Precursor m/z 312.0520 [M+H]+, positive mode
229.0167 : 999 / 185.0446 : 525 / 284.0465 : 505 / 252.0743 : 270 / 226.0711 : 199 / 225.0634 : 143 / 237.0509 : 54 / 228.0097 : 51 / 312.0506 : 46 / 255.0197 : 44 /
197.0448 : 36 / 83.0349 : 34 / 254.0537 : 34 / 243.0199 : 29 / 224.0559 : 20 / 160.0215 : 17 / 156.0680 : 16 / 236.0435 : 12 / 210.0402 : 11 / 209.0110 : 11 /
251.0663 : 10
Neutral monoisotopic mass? 311.0453. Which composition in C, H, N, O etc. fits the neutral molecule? C12H8F3N5S. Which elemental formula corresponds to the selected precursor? C12H9F3N5S+. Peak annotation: 229.0167 C10H6F3NS+, 228.0097 C10H5F3NS+, 197.0448 C10H6F3N+, 83.0349 C2H3N4+. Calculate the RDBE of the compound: 10. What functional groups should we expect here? benzene ring, pyridine, trifluoromethyl. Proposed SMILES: Cn1nnnc1Sc1ccnc2cc(C(F)(F)F)ccc12. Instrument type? Orbitrap ID-X. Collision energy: stepped or merged NCE 15/20/60.
